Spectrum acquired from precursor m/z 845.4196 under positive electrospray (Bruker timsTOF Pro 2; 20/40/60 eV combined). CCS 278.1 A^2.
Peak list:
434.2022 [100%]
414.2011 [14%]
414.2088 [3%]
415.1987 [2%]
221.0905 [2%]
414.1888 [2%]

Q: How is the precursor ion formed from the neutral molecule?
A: [2M+Na]+
Q: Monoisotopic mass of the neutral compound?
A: 411.2134
Q: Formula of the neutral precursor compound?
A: C21H28F3N3O2
